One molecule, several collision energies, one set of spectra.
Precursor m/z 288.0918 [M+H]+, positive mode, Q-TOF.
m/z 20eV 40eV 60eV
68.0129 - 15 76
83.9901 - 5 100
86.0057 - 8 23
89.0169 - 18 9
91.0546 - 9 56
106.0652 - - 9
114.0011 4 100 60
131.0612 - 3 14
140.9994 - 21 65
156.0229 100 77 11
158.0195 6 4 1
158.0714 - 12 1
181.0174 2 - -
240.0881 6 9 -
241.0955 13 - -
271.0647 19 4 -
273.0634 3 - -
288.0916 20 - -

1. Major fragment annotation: 271.0647 C13H11N4OS+, 241.0955 C12H11N5O+, 131.0612 C8H7N2+, 91.0546 C7H7+
2. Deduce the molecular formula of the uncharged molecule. C13H13N5OS
3. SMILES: CSc1n[nH]c(N)c1-c1nc(-c2ccc(C)cc2)no1
